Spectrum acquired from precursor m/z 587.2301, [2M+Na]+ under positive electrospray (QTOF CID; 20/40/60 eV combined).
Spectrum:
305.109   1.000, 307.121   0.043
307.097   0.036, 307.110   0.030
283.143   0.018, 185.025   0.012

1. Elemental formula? C14H19FN2OS
2. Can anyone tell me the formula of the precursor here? C28H38F2N4NaO2S2+
3. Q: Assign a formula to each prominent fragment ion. 305.109 C14H19FN2NaOS+
